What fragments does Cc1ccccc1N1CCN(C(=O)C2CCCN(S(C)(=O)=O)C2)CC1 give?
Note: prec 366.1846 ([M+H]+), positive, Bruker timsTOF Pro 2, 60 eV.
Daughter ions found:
84.081	100
134.097	43
119.073	16
162.059	16
177.139	11
108.012	11
83.073	8
118.065	8
91.054	7
120.080	6
115.054	6
82.065	5
132.081	5
117.070	4
175.123	3
117.057	3
Ion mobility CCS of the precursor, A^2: 181.2
